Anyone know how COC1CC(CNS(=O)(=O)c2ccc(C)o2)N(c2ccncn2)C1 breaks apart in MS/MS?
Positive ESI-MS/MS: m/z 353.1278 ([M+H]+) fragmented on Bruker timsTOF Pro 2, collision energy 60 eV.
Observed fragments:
strong (>30%): 120.056
medium (5-30%): 80.037 94.053 108.056 137.059 138.066 146.072 148.087
